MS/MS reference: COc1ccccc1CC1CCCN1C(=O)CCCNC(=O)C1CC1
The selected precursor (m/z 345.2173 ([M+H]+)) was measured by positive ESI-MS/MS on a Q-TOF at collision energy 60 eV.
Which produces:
69.0335 / 17 = C4H5O+, 86.0600 / 19 = C4H8NO+, 91.0545 / 100 = C7H7+, 93.0704 / 15 = C7H9+, 98.0602 / 8 = C5H8NO+, 121.0652 / 90 = C8H9O+, 133.0716 / 7, 145.0653 / 6 = C10H9O+, 146.0723 / 7 = C10H10O+, 147.0808 / 16 = C10H11O+, 160.0884 / 11 = C11H12O+, 175.1118 / 7 = C12H15O+
